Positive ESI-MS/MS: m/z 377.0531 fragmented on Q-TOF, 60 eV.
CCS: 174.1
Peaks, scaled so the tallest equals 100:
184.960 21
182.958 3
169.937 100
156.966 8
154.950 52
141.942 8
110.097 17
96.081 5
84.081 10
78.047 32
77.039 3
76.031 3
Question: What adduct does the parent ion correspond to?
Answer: [M+H]+
Question: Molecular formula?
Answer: C14H21BrN2O3S
Question: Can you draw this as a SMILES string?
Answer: COc1ccc(Br)c(S(=O)(=O)N2CCCCC2C(C)N)c1
Question: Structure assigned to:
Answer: 1-[1-(2-bromo-5-methoxybenzenesulfonyl)piperidin-2-yl]ethan-1-amine
